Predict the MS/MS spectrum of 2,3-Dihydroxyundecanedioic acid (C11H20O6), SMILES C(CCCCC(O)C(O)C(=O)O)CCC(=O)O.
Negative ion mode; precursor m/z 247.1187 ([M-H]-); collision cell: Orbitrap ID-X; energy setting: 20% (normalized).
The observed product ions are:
75.0087 40
171.1028 11
185.1182 3
247.1179 100
